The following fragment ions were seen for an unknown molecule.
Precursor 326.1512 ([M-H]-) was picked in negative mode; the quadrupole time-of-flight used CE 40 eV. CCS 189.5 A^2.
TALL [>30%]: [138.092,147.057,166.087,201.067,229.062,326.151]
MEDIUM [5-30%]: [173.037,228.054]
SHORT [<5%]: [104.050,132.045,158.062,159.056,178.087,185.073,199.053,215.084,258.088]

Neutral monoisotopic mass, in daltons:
327.1583
Assign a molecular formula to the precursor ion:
C18H20N3O3-
For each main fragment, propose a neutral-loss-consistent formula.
229.062 C12H9N2O3-; 201.067 C11H9N2O2-; 173.037 C9H5N2O2-; 166.087 C9H12NO2-; 158.062 C10H8NO-; 147.057 C8H7N2O-; 138.092 C8H12NO-
Which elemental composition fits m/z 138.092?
C8H12NO-
Single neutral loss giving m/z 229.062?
C6H11N
Molecular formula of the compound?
C18H21N3O3
Determine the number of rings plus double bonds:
10
Functional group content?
amide, lactam, benzene ring
Identify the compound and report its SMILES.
c12cc(NC(=O)C3CC(=O)N(C4CCCC4)C3)ccc1CNC2=O
